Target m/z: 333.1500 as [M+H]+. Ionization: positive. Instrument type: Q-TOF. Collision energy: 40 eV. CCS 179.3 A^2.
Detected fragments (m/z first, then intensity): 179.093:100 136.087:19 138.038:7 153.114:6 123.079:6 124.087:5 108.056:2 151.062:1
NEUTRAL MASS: 332.1419
PRECURSOR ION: C15H21N6OS+
FRAGMENTS: 179.093 C8H11N4O+; 153.114 C7H13N4+; 138.038 C7H8NS+; 136.087 C7H10N3+; 124.087 C6H10N3+
FORMULA: C15H20N6OS
RDBE: 9
GROUPS: urea, thiazole
SMILES: O=C(NCCc1nnc2n1CCC2)NCc1csc(C2CC2)n1
